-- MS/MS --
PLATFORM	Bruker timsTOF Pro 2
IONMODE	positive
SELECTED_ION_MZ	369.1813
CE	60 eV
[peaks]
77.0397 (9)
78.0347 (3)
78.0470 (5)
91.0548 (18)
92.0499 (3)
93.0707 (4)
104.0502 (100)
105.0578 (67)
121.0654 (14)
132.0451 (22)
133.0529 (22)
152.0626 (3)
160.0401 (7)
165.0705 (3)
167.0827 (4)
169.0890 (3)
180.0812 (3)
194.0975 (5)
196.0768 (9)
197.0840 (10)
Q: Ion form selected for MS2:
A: [M+H]+
Q: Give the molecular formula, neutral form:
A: C21H24N2O4
Q: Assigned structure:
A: Cc1cccc(OCC(=O)Nc2cccc(C(=O)N3CCCC(O)C3)c2)c1
